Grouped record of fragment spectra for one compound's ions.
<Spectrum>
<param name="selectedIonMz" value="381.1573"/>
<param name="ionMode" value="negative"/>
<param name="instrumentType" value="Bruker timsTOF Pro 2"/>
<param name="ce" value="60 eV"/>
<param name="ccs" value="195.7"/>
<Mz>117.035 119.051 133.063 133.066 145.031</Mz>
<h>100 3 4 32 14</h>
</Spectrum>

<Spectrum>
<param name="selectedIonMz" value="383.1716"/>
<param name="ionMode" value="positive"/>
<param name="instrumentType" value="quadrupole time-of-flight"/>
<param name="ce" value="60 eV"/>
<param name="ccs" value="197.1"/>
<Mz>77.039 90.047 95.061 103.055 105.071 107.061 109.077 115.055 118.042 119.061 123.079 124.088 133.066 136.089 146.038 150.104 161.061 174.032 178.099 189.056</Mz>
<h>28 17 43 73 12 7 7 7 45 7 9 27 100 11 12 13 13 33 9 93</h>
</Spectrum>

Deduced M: 382.1646 from 381.1573 as [M-H]-, 382.1643 from 383.1716 as [M+H]+.
Proposed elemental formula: C20H22N4O4. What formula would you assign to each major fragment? from the [M+H]+ precursor, 189.056 C11H9O3+, 133.066 C9H9O+, 118.042 C6H4N3+, 103.055 C8H7+, 95.061 C5H7N2+. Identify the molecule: 7-methoxy-3-methyl-N-[(3S)-2-(1-methyl-1H-pyrazol-4-yl)-6-oxopiperidin-3-yl]-1-benzofuran-2-carboxamide. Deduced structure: COc1cccc2c(C)c(C(=O)NC3CCC(=O)NC3c3cnn(C)c3)oc12.
